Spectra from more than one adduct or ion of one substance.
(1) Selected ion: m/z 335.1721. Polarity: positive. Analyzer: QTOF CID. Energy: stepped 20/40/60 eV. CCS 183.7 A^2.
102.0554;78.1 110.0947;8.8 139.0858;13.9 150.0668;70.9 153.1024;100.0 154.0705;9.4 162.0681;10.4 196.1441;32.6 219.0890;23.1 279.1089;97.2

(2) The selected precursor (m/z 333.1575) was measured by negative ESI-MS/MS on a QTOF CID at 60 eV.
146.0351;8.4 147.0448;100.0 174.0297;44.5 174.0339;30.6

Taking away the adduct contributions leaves 334.1648 from 335.1721 as [M+H]+, 334.1648 from 333.1575 as [M-H]-.
1. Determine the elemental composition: C16H22N4O4
2. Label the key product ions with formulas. from the [M-H]- precursor, 174.0297 C8H4N3O2-, 146.0351 C7H4N3O-
3. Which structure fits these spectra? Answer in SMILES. COC(=O)CN(CC(=O)Nc1ccc2[nH]c(=O)[nH]c2c1)C(C)(C)C
